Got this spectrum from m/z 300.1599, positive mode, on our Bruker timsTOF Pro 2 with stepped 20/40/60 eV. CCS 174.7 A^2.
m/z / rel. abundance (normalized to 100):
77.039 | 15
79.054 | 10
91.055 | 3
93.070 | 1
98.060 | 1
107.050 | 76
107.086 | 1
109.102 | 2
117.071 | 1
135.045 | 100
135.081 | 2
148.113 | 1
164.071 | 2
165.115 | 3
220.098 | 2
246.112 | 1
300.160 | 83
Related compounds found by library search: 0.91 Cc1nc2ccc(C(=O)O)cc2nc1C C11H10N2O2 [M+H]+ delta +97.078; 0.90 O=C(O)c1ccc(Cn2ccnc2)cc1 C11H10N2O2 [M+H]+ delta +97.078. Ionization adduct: [M+H]+. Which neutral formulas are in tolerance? C11H27ClN3O2P (-1.1 ppm), C18H21NO3 (+1.6 ppm), C8H19F2N7O3 (+2.9 ppm), C16H18FN5 (-6.7 ppm); 26 CHNOPSFCl formulas within 10 ppm. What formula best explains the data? C18H21NO3. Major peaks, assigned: 135.045 C8H7O2+; 107.050 C7H7O+; 91.055 C7H7+; 79.054 C6H7+; 77.039 C6H5+. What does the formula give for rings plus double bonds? 9. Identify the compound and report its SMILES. CN(Cc1ccc(C(=O)O)cc1)C(=O)C1C2C3CCC(C3)C12.
